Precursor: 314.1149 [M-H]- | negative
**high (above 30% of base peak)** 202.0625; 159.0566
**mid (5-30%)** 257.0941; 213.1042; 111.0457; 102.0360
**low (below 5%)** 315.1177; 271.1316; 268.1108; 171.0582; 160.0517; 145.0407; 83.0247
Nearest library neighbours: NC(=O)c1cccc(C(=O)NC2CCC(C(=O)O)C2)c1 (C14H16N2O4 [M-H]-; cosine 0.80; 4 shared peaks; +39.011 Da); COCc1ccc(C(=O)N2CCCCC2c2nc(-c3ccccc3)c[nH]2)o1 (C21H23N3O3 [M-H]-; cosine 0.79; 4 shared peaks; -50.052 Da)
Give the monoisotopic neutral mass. 315.1219
Molecular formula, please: C16H17N3O4
Which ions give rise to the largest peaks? 202.0625 C10H8N3O2-, 159.0566 C9H7N2O-, 102.0360 C7H4N-
Which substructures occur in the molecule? carboxylic acid, amide, benzene ring
Can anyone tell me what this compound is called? rac-(1R,2S)-2-[4-(5-methyl-1,3,4-oxadiazol-2-yl)benzamido]cyclopentane-1-carboxylic acid
Structure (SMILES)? Cc1nnc(-c2ccc(C(=O)NC3CCCC3C(=O)O)cc2)o1
Instrument: Bruker timsTOF Pro 2
Energy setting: 40 eV
Collision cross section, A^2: 181.6
